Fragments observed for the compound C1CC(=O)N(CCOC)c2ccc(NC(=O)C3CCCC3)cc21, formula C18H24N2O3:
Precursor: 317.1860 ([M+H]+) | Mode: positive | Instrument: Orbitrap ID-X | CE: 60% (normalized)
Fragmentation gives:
m/z  intensity (%)  Annotation
41.0387  4  C3H5+
69.0698  100  C5H9+
127.0502  5
132.0682  5  C8H8N2+
133.0760  4  C8H9N2+
144.0809  5  C10H10N+
147.0917  16  C9H11N2+
161.1073  18  C10H13N2+
162.0915  4  C10H12NO+
189.1023  44  C11H13N2O+
257.1650  6  C16H21N2O+
285.1602  31  C17H21N2O2+
